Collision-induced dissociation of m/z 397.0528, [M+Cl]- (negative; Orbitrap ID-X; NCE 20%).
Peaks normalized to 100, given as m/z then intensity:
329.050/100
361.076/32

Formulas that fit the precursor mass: C18H16ClFN2O3 (+0.1 ppm), C17H16FN2O4P (+0.6 ppm), C11H22Cl2FN4O2P (-2.1 ppm), C12H20F2O8S (-3.6 ppm), C14H9F3N8O (-4.8 ppm); 66 CHNOPSFCl formulas within 5 ppm
Give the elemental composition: C18H16ClFN2O3
Groups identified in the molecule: amide; methoxy; carbamate; benzene ring; aryl fluoride; aryl chloride
Canonical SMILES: COC(=O)N1CCc2ccccc2C1C(=O)Nc1ccc(F)c(Cl)c1
